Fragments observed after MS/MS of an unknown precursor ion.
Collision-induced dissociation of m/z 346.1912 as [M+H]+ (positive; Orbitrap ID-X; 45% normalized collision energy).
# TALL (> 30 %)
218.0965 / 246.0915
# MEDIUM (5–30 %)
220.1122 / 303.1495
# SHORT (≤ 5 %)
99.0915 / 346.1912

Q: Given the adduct [M+H]+, what is the neutral mass? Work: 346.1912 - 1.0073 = 345.1839 Da.
The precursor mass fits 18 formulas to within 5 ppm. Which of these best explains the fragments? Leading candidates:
C14H24F5N3O -0.1 ppm, 100%
C22H23N3O -0.5 ppm, 100%
C12H21F2N9O +0.6 ppm, 100%
C11H28FN5O4S -2.0 ppm, 90%
Tied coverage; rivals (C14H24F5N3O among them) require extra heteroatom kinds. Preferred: C22H23N3O, -0.5 ppm, RDBE 13.
Fragment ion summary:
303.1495 C20H19N2O+, loss of C2H5N
246.0915 C17H12NO+, loss of C5H12N2
220.1122 C16H14N+, loss of C6H10N2O
218.0965 C16H12N+, loss of C6H12N2O
Each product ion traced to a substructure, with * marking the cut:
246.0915 *C(=O)c1cc(-c2cccc(C)c2)nc2ccccc12
220.1122 *c1cc(-c2cccc(C)c2)nc2ccccc12
218.0965 *c1cc(-c2cccc(C)c2)nc2ccccc12
All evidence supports C22H23N3O with the connectivity Cc1cccc(-c2cc(C(=O)N3CCN(C)CC3)c3ccccc3n2)c1.
